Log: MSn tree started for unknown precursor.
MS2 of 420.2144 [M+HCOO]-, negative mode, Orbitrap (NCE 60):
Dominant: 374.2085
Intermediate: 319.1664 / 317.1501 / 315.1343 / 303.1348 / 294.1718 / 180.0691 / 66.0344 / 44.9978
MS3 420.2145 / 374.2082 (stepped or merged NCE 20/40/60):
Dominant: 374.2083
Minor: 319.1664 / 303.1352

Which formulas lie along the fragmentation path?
C22H26N7O2-, minus CH2O2 gives C21H24N7-
1. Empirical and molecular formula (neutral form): C21H25N7
2. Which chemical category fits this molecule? Diazinanes / Piperazines
3. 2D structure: Cc1cc(Nc2cc(N3CCN(C)CC3)nc(C=Cc3ccccc3)n2)n[nH]1
